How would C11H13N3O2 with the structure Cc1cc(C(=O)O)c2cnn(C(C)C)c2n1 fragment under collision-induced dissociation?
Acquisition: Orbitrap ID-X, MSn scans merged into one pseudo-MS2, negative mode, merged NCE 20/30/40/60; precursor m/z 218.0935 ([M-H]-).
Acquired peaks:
	41.014 : 21
	64.019 : 3
	65.014 : 12
	89.014 : 3
	90.035 : 7
	91.030 : 3
	106.066 : 2
	116.025 : 10
	131.049 : 20
	132.056 : 100
	174.103 : 53
